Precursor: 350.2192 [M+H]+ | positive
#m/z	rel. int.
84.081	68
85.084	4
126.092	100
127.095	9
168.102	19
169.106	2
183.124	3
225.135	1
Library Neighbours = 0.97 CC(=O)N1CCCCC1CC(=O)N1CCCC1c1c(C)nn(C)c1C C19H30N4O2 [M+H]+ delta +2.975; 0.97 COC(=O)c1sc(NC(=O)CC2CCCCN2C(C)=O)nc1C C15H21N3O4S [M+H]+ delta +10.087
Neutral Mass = 349.2114
Candidate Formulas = C17H27N5O3 (+1.5 ppm), C14H31N5O3S (-8.1 ppm), C15H26F3N5O (+8.5 ppm); 19 CHNOPSFCl formulas within 10 ppm
Formula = C17H27N5O3
Fragments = 168.102 C9H14NO2+, 126.092 C7H12NO+, 84.081 C5H10N+
Smiles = CCc1n[nH]c(C2CN(C(=O)CC3CCCCN3C(C)=O)CCO2)n1
Name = 2-(1-acetylpiperidin-2-yl)-1-[2-(3-ethyl-1H-1,2,4-triazol-5-yl)morpholin-4-yl]ethan-1-one
Instrument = Bruker timsTOF Pro 2
Collision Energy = 40 eV
Ccs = 179.6
